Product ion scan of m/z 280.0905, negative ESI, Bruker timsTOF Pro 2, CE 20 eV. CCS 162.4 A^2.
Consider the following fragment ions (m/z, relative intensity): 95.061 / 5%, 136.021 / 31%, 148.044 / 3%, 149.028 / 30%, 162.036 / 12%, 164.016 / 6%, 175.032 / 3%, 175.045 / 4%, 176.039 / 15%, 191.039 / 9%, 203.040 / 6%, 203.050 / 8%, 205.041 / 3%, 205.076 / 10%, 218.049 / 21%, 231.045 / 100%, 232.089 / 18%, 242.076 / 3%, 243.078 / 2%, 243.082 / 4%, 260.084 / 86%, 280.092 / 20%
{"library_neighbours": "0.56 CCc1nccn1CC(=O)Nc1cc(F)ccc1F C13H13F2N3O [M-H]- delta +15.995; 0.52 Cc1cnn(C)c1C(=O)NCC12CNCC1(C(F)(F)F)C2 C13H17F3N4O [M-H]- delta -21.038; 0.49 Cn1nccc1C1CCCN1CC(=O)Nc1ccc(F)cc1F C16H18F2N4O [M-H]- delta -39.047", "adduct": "[M-H]-", "formula": "C13H13F2N3O2", "name": "N-(2,4-difluorophenyl)-2-[(1-ethyl-1H-pyrazol-4-yl)oxy]acetamide", "smiles": "CCn1cc(OCC(=O)Nc2ccc(F)cc2F)cn1"}
